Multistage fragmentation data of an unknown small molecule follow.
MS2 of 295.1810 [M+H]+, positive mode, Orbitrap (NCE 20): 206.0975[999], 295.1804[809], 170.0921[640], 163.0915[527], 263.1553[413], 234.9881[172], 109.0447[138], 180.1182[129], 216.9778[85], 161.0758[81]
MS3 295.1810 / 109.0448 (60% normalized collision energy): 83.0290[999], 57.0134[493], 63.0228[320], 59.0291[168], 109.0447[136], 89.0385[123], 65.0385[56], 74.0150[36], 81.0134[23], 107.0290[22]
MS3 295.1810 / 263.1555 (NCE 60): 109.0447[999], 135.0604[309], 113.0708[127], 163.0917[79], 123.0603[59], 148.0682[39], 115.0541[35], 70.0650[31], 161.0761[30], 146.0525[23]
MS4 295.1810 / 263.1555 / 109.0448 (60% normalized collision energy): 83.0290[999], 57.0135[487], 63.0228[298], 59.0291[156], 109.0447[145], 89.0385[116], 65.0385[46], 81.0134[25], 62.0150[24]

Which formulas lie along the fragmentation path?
C16H24FN2O2+, minus C9H18N2O2 gives C7H6F+
C16H24FN2O2+, minus CH4O gives C15H20FN2O+, minus C8H14N2O gives C7H6F+
{"formula": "C16H23FN2O2", "smiles": "COCC(C)NC(=O)N1CCC(Cc2ccc(F)cc2)C1"}
